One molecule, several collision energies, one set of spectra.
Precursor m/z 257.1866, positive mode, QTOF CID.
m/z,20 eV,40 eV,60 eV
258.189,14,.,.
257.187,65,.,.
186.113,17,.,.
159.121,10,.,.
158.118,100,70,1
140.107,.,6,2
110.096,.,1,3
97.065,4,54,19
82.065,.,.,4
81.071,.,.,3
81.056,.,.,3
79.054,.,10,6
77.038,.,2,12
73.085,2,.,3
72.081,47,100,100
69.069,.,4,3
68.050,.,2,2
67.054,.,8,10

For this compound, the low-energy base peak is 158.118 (C8H16NO2+) and the high-energy base peak is 72.081 (C4H10N+).
{"adduct": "[M+H]+", "formula": "C13H24N2O3", "name": "(2S)-2-amino-1-{1,9-dioxa-4-azaspiro[5.5]undecan-4-yl}-3-methylbutan-1-one", "smiles": "CC(C)C(N)C(=O)N1CCOC2(CCOCC2)C1"}
